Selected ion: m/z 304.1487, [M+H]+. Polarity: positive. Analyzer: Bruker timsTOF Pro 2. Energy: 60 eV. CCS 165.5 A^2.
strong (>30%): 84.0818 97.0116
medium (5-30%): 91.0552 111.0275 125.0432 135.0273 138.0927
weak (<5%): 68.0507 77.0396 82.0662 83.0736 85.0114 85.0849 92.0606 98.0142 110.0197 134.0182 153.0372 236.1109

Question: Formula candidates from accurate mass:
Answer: C13H22FN3O2S (-0.8 ppm), C16H21N3OS (+2.9 ppm), C13H19F2N3O3 (+6.5 ppm); 29 CHNOPSFCl formulas within 10 ppm
Question: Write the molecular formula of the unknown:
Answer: C16H21N3OS
Question: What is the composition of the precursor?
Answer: C16H22N3OS+
Question: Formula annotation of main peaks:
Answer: 138.0927 C8H12NO+; 135.0273 C8H7S+; 125.0432 C7H9S+; 111.0275 C6H7S+; 97.0116 C5H5S+; 84.0818 C5H10N+; 82.0662 C5H8N+
Question: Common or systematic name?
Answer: 1-{2-[(1H-pyrazol-1-yl)methyl]pyrrolidin-1-yl}-4-(thiophen-2-yl)butan-1-one
Question: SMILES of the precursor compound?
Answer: O=C(CCCc1cccs1)N1CCCC1Cn1cccn1
